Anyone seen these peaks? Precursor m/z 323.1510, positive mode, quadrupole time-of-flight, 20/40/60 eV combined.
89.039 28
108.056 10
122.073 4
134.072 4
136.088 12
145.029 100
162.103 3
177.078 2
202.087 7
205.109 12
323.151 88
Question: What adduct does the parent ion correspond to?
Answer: [M+H]+
Question: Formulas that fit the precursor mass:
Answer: C15H27FO2S2 (+0.2 ppm), C18H18N4O2 (+2.3 ppm), C12H20F2N4O4 (-4.8 ppm), C10H23ClN8S (-5.5 ppm); 39 CHNOPSFCl formulas within 10 ppm
Question: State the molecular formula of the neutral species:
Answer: C18H18N4O2
Question: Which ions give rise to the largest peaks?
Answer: 145.029 C9H5O2+, 136.088 C7H10N3+, 89.039 C7H5+
Question: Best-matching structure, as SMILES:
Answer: O=C(c1cc2ccccc2o1)N1CCCN(c2cccnn2)CC1
Question: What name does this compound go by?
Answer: 1-(1-benzofuran-2-carbonyl)-4-(pyridazin-3-yl)-1,4-diazepane
